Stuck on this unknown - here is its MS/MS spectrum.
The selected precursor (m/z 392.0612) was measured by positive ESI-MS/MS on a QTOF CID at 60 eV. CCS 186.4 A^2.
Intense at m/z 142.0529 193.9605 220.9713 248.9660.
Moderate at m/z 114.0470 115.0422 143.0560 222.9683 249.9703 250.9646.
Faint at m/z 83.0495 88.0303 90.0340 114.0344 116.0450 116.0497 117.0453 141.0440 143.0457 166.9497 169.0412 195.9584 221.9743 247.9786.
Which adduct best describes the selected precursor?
[M+H]+
Annotate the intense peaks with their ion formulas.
248.9660 C10H6BrN2O+; 220.9713 C9H6BrN2+; 142.0529 C9H6N2+; 115.0422 C8H5N+; 90.0340 C6H4N+
Interpret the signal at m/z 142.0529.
C9H6N2+
Mass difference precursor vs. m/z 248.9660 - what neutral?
C7H13NO2
So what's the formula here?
C17H18BrN3O3
Calculate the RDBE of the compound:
10
Report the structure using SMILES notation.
O=C(c1ccc(-n2cc(Br)cn2)cc1)N1CCOCC12CCOC2
